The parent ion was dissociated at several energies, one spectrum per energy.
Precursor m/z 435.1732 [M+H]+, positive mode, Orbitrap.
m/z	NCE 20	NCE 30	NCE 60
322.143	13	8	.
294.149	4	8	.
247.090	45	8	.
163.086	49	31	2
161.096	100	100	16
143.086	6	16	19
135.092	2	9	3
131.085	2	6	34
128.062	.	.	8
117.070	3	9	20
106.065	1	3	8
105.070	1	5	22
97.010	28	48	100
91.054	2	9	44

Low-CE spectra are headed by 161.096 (C11H13O+); high-CE spectra are headed by 97.010 (C5H5S+).
FORMULA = C25H26N2O3S
SMILES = O=C(Cc1ccc(NC(=O)C2(c3ccccc3)CCOCC2)cc1)NCc1cccs1
